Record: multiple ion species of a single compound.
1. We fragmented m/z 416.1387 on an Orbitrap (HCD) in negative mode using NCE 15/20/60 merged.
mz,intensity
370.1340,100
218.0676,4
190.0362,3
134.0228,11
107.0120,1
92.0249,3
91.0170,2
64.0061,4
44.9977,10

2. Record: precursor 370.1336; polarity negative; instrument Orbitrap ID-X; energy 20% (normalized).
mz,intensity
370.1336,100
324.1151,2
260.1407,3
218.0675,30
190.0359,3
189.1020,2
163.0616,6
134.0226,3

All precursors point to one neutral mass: 371.1405 from 416.1387 as [M+HCOO]-; 371.1409 from 370.1336 as [M-H]-.
- Elemental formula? C18H21N5O2S
- Key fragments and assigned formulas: from the [M+HCOO]- precursor, 370.1340 C18H20N5O2S-; 218.0676 C9H8N5O2-; 134.0228 C5H2N4O-
- Structure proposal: CCOc1nccn2c(CNC(=O)C3(c4cccs4)CCCC3)nnc12
